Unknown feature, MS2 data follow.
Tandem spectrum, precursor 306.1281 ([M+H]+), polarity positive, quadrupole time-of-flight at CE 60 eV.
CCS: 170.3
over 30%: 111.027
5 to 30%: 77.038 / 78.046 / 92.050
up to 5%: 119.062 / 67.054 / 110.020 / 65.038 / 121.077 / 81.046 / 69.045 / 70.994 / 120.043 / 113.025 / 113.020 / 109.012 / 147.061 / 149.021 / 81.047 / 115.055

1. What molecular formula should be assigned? C15H19N3O2S
2. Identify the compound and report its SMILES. c1[nH]nc(C2CCOC2)c1C(=O)N(C)Cc1ccc(C)s1
3. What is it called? N-methyl-N-[(5-methylthiophen-2-yl)methyl]-3-(oxolan-3-yl)-1H-pyrazole-4-carboxamide
